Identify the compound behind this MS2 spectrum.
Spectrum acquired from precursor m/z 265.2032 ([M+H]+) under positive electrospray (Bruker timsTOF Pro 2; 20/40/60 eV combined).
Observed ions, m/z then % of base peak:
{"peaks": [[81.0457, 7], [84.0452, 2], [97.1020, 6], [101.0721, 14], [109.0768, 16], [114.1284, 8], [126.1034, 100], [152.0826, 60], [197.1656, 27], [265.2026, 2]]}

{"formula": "C14H24N4O", "groups": "urea, pyrazole", "name": "1-(2-methylcyclohexyl)-3-[1-(1H-pyrazol-1-yl)propan-2-yl]urea", "smiles": "CC(Cn1cccn1)NC(=O)NC1CCCCC1C"}
